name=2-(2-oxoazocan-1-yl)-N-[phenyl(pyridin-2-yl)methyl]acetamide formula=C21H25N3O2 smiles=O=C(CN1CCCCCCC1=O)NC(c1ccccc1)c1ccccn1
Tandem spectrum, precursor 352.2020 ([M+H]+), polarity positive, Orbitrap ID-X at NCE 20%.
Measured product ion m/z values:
above 30% of base peak: [168.102 [C9H14NO2+]]
5-30%: [140.107 [C8H14NO+]; 183.149]
below 5%: [121.065 [C8H9O+]; 185.107 [C12H13N2+]; 352.204 [C21H26N3O2+]]
